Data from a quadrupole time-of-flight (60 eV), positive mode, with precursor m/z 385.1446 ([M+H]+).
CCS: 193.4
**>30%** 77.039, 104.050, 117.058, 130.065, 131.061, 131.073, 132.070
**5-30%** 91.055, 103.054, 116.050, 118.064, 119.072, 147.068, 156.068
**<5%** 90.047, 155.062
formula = C18H20N6O2S
smiles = CN(C)S(=O)(=O)c1ccc2c(c1)CCN2Cc1nnnn1-c1ccccc1
